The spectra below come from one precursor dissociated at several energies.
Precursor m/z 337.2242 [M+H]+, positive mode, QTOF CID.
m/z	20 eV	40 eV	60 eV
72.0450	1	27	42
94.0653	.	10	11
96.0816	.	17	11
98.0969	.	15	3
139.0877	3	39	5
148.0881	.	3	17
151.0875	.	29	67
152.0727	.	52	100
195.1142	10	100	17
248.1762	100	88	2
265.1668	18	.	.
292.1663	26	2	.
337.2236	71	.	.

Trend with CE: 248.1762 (C14H22N3O+) dominant early, 152.0727 (C8H10NO2+) dominant late.
{"formula": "C17H28N4O3", "smiles": "C(=O)(N(C)C)N1CCN(C(=O)c2cc(C(C)(C)C)on2)C(C)(C)C1"}
